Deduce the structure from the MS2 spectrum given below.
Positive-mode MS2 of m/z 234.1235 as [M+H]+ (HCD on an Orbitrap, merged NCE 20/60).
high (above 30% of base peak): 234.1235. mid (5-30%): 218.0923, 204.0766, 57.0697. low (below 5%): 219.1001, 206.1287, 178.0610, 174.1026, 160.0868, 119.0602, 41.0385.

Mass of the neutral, [M+H]+ basis: 234.1235 - 1.0073 = 233.1162 Da
Searched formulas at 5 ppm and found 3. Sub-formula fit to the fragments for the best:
C12H15N3O2 -0.9 ppm, 100%
C7H16ClN7 +2.8 ppm, 12%
C7H15F4N3O +4.7 ppm, 10%
m/z 206.1287 unexplained by C7H16ClN7; explained by C12H15N3O2 as C11H16N3O+.
Fragment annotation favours C12H15N3O2, with a -0.9 ppm error and RDBE of 7.
Product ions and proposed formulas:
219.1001 C11H13N3O2+, loss of a methyl radical (CH3)
218.0923 C11H12N3O2+, loss of CH4
204.0766 C10H10N3O2+, loss of C2H6
57.0697 C4H9+, loss of C8H7N3O2; butyl cation
Fragment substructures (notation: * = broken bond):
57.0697 *C(C)(C)C
Taken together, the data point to 3-tert-butyl-1-methyl-1H-pyrazolo[3,4-b]pyridine-5-carboxylic acid (C12H15N3O2; Cn1nc(C(C)(C)C)c2cc(C(=O)O)cnc21).
